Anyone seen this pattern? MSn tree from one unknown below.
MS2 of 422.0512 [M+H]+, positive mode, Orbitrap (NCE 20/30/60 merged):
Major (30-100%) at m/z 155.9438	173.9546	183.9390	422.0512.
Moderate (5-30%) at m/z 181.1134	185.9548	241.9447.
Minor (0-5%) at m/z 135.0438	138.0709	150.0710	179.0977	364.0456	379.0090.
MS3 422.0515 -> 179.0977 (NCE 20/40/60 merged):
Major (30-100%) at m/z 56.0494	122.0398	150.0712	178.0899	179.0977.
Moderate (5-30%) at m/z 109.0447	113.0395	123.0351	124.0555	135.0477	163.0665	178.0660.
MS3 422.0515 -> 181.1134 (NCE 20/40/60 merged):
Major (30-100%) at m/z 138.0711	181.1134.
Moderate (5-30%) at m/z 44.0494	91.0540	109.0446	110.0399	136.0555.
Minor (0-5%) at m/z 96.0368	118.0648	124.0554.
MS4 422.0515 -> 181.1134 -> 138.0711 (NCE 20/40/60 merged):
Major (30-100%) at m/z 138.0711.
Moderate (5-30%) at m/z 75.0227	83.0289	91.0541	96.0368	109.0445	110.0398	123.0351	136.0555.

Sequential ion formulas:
C18H18BrFN3O3+ -(C8H6BrNO3)-> C10H12FN2+
C18H18BrFN3O3+ -(C8H4BrNO3)-> C10H14FN2+ -(C2H5N)-> C8H9FN+
Formula: C18H17BrFN3O3
Smiles: O=C(OCC(=O)N1CCN(c2ccc(F)cc2)CC1)c1cncc(Br)c1
